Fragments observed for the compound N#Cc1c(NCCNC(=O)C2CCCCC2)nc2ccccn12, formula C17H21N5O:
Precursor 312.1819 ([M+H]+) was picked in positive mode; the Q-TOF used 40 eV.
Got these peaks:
- 83.0856 = 100 = C6H11+
- 185.0828 = 93 = C10H9N4+
- 154.1232 = 83 = C9H16NO+
- 159.0675 = 17 = C8H7N4+
- 202.1092 = 9 = C10H12N5+
- 294.1716 = 6 = C17H20N5+
- 144.0561 = 5 = C8H6N3+
- 158.0723 = 4 = C9H8N3+
CCS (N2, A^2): 180.9
